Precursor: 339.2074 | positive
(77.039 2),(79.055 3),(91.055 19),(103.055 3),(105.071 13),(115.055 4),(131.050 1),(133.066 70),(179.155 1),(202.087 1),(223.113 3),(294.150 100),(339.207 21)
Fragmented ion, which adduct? [M+H]+. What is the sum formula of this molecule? C21H26N2O2. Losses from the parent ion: C2H7N (dimethylamine or ethylamine) to 294.150. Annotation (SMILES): CN(C)CCN(Cc1ccccc1)C(=O)C1OCCc2ccccc21. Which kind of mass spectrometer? Bruker timsTOF Pro 2. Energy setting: stepped 20/40/60 eV. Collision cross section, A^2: 179.8.
